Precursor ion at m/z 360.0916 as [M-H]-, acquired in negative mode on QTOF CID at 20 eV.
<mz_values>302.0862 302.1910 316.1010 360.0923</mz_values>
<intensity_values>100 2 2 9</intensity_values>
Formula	C18H19NO5S
Smiles	CC1(CNC(=O)c2ccc(OCC(=O)O)cc2)OCCc2sccc21
